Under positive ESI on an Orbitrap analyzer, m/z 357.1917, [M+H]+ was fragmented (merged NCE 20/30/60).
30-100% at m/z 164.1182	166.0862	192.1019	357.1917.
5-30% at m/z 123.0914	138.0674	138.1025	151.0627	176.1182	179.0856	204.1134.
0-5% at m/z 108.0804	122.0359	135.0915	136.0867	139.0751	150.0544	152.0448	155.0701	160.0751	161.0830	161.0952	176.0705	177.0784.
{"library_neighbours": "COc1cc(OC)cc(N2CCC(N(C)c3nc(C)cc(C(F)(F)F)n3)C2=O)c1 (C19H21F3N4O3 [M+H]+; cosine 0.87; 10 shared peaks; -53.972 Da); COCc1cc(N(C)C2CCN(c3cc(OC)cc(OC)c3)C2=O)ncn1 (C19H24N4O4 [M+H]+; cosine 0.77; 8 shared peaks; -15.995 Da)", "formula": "C19H24N4O3", "fragments": "192.1019 C11H14NO2+, 176.1182 C10H14N3+, 166.0862 C9H12NO2+, 164.1182 C9H14N3+, 138.0674 C8H10O2+", "name": "1-(3,5-dimethoxyphenyl)-3-[(4,6-dimethylpyrimidin-2-yl)(methyl)amino]pyrrolidin-2-one", "smiles": "COc1cc(OC)cc(N2CCC(N(C)c3nc(C)cc(C)n3)C2=O)c1"}
